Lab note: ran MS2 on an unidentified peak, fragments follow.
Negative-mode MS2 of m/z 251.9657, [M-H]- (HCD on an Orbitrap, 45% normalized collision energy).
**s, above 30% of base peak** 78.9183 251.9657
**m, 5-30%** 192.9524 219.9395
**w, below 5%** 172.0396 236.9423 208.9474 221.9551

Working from [M-H]-: M = 251.9657 + 1.0073 = 252.9730 Da.
Allowing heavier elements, C10H8BrNO2 fits at -3.4 ppm (RDBE 7).
Which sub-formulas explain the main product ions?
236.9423 C9H4BrNO2-, loss of a methyl radical (CH3)
219.9395 C9H3BrNO-, loss of methanol (CH4O)
192.9524 C8H4BrN-, loss of C2H3O2
172.0396 C10H6NO2-, loss of hydrogen bromide (BrH)
78.9183 Br-, loss of C10H7NO2; bromide
Matched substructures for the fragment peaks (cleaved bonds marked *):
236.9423 *OC(=O)c1c[nH]c2ccc(Br)cc12
219.9395 *C(=O)c1c[nH]c2ccc(Br)cc12
192.9524 *c1c[nH]c2ccc(Br)cc12
172.0396 *c1ccc2[nH]cc(C(=O)OC)c2c1
What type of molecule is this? Indoles and derivatives
Verdict: COC(=O)c1c[nH]c2ccc(Br)cc12 (formula C10H8BrNO2).
